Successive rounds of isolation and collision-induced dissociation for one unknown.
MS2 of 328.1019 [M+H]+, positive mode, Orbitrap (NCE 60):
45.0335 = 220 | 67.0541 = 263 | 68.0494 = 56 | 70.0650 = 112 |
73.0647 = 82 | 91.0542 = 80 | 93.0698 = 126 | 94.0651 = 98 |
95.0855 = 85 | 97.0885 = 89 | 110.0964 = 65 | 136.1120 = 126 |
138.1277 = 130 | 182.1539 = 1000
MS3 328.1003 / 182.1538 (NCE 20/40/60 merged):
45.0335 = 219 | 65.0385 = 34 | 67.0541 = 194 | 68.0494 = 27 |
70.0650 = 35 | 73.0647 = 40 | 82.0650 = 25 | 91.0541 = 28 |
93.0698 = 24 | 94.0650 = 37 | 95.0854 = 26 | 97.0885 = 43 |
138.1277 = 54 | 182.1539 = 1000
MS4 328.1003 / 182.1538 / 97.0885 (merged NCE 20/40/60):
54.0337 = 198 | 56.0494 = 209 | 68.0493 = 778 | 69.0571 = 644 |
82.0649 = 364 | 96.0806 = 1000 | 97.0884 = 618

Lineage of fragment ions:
C14H23BrN3O+, minus C3H3BrN2 gives C11H20NO+, minus C5H9O gives C6H11N+
formula: C14H22BrN3O
smiles: CCOCCN1C2CCC1CC(n1cc(Br)cn1)C2
